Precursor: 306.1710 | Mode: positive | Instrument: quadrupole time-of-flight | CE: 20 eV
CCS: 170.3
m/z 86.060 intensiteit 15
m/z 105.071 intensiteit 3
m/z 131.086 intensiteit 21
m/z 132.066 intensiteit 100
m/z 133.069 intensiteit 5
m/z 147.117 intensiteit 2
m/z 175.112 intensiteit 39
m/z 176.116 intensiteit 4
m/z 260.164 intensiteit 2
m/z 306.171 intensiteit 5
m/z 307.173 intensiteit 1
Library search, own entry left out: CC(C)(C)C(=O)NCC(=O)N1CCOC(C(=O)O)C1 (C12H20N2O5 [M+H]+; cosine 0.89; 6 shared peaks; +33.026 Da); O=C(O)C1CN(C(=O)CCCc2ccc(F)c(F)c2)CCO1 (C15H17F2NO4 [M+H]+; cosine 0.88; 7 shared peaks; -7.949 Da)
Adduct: [M+H]+
Suggest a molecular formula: C17H23NO4
Identify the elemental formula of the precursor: C17H24NO4+
Which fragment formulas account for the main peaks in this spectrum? 175.112 C12H15O+, 132.066 C5H10NO3+, 131.086 C10H11+, 86.060 C4H8NO+
Functional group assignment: carboxylic acid, amide, benzene ring, morpholine
In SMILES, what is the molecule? Cc1ccc(CCCCC(=O)N2CCOCC2C(=O)O)cc1
